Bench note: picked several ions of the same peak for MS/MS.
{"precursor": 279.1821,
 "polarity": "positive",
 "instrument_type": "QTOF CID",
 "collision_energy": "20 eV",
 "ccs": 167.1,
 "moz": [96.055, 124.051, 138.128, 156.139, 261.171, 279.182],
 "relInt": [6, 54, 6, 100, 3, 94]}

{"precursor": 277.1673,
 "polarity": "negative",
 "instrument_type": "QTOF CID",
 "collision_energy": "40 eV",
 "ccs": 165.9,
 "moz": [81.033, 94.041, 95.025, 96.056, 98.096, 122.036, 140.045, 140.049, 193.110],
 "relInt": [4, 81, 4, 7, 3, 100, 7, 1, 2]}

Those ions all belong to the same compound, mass 278.1748 from 279.1821 as [M+H]+; 278.1746 from 277.1673 as [M-H]-.
Formula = C14H22N4O2
Fragments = from the [M-H]- precursor, 122.036 C5H4N3O-; 96.056 C4H6N3-; 94.041 C4H4N3-; 81.033 C5H5O-
Smiles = CC1(C)CN(C(=O)CCc2nnc[nH]2)C2CCCC2O1
Name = 1-[(4aR,7aR)-2,2-dimethyl-octahydrocyclopenta[b][1,4]oxazin-4-yl]-3-(4H-1,2,4-triazol-3-yl)propan-1-one
